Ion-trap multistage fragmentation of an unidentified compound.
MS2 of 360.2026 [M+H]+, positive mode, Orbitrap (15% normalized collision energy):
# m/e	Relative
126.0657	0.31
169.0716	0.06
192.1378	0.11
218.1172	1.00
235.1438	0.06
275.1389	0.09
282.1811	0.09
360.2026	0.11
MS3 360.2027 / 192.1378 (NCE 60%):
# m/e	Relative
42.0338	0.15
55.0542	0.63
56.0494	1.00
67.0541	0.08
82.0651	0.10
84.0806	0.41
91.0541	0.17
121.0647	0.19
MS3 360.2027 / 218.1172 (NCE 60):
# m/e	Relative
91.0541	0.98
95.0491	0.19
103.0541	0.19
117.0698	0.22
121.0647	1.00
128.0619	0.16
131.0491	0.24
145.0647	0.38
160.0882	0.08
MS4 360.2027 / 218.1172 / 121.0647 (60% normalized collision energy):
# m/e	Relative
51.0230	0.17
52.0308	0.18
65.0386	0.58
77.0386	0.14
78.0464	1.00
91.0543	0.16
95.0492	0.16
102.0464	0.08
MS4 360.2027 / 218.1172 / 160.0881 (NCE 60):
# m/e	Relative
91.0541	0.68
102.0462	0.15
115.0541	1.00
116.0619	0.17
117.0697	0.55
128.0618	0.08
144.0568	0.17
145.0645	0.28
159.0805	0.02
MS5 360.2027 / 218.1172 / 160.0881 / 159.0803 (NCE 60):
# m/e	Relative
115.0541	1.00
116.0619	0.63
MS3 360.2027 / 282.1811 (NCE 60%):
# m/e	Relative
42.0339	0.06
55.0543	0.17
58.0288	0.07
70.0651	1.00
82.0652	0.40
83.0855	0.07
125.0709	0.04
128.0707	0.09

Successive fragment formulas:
C18H26N5O3+, minus C6H8N4O2 gives C12H18NO+
C18H26N5O3+, minus C5H10N4O gives C13H16NO2+, minus C5H7NO gives C8H9O+
C18H26N5O3+, minus C5H10N4O gives C13H16NO2+, minus C2H4NO gives C11H12O+, minus H gives C11H11O+
FORMULA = C18H25N5O3
SMILES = COc1cccc(C2CCN(C(=O)NCc3nc(N(C)C)no3)CC2)c1
